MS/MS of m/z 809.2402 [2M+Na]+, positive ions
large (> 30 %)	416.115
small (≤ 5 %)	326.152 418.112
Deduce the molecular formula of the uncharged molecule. C20H19N5O2S
What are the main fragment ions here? 416.115 C20H19N5NaO2S+
Instrument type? Bruker timsTOF Pro 2
Collision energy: 20 eV
Collision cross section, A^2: 271.8
